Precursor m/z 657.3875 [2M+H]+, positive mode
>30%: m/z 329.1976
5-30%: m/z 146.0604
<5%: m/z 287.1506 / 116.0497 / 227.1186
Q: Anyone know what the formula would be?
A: C18H24N4O2
Q: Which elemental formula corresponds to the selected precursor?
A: C36H49N8O4+
Q: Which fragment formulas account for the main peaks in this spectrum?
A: 329.1976 C18H25N4O2+; 287.1506 C15H19N4O2+; 146.0604 C9H8NO+
Q: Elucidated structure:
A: COc1ccc(C#N)cc1CN1CCC2C(C1)NC(=O)N2C(C)C
Q: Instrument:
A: Bruker timsTOF Pro 2
Q: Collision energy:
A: 20/40/60 eV combined
Q: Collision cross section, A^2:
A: 245.1
